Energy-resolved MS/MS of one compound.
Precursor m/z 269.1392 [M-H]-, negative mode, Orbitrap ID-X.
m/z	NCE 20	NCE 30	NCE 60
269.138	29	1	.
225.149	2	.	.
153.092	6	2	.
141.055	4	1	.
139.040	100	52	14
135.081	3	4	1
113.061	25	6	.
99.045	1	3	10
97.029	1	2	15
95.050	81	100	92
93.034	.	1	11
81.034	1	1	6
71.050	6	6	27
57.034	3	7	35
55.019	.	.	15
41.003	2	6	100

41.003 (C2HO-) becomes the base peak at high energy, while 139.040 (C7H7O3-) holds that role at low energy.
What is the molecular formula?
C14H22O5
Write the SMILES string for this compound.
c1c(CC(O)C(C)C(O)C(C)C)oc(=O)c(C)c1O
